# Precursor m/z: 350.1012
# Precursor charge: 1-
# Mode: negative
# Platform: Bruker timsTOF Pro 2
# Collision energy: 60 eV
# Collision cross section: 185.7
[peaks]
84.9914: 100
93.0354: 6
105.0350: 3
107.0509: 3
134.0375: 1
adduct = [M-H]-
formula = C18H16F3NO3
name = 2-(4-hydroxyphenyl)-N-{1-[3-(trifluoromethoxy)phenyl]cyclopropyl}acetamide
smiles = O=C(Cc1ccc(O)cc1)NC1(c2cccc(OC(F)(F)F)c2)CC1
